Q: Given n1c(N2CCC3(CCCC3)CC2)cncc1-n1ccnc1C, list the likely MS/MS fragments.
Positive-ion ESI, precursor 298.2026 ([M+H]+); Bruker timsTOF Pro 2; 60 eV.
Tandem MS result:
79.0296 ... 18 C4H3N2+
79.0551 ... 30 C6H7+
80.0505 ... 100 C5H6N+
81.0454 ... 18 C4H5N2+
81.0709 ... 52 C6H9+
83.0612 ... 16 C4H7N2+
91.0550 ... 15 C7H7+
93.0453 ... 15
95.0613 ... 17
95.0861 ... 29 C7H11+
105.0453 ... 17 C6H5N2+
106.0407 ... 33 C5H4N3+
106.0532 ... 22 C6H6N2+
107.0610 ... 57
120.0570 ... 31 C6H6N3+
132.0563 ... 15 C7H6N3+
133.0761 ... 15 C8H9N2+
134.0719 ... 25 C7H8N3+
159.0669 ... 18 C8H7N4+
188.0934 ... 22 C9H10N5+
CCS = 179.8
